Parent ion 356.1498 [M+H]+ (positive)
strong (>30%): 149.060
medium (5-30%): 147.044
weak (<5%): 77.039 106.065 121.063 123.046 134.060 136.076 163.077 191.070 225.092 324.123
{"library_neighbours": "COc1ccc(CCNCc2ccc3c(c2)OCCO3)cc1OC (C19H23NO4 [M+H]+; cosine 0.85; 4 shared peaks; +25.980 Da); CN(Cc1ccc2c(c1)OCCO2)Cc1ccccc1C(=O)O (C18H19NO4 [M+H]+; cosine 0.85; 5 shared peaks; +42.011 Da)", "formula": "C20H21NO5", "smiles": "COC(=O)c1ccc(C)c(NC(=O)CCc2ccc3c(c2)OCCO3)c1", "instrument": "Bruker timsTOF Pro 2", "collision_energy": "40 eV", "ccs": "190.5"}
